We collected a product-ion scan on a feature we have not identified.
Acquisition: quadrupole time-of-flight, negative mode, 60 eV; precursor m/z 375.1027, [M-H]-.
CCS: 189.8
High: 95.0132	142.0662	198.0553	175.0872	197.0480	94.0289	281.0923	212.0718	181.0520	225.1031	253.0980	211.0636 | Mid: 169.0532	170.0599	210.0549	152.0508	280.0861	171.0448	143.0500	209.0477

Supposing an [M-H]- ion, M works out to 375.1027 + 1.0073 = 376.1100 Da.
Mass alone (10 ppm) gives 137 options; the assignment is C18H20N2O5S, error +1.8 ppm, RDBE 10.
Key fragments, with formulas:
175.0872 C10H11N2O-, loss of C8H8O4S
143.0500 C10H7O-, loss of C8H12N2O4S
142.0662 C10H8N-, loss of C8H11NO5S
So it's COc1ccc(S(=O)(=O)Nc2cccc(C(=O)NC3CC3)c2)cc1OC, which fits C18H20N2O5S.
